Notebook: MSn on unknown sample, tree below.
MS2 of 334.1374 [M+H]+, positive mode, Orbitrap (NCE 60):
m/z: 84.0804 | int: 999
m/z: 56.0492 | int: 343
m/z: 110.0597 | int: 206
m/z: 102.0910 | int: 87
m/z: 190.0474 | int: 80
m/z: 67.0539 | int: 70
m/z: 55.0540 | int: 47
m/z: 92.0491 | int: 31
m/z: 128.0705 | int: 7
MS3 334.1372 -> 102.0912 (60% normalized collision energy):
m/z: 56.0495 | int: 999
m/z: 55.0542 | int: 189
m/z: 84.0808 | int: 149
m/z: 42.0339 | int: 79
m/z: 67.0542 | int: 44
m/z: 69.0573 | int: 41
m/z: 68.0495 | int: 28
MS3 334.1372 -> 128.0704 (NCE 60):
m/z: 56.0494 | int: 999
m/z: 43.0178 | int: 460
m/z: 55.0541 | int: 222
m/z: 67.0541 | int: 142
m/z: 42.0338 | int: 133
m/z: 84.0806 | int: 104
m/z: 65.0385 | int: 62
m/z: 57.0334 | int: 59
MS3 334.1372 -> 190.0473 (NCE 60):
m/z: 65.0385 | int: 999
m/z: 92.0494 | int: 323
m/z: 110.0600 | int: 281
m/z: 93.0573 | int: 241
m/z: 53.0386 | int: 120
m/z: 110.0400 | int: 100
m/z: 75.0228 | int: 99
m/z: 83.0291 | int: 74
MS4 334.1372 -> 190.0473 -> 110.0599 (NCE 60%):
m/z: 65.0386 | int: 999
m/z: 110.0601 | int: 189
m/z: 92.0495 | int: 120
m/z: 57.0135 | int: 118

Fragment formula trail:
C14H19F3N3O3+ -(C9H7F3N2O2)-> C5H12NO+
C14H19F3N3O3+ -(C8H9F3N2O)-> C6H10NO2+
C14H19F3N3O3+ -(C6H12N2O2)-> C8H7F3NO+
Neutral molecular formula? C14H18F3N3O3. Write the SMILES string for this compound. C(=O)(NCc1cccnc1OCC(F)(F)F)N1CCCC(O)C1.
